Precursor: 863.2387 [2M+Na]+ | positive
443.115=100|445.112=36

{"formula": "C24H21ClN2O3", "precursor_ion": "C48H42Cl2N4NaO6+", "instrument": "Bruker timsTOF Pro 2", "collision_energy": "stepped 20/40/60 eV", "ccs": "286.1"}
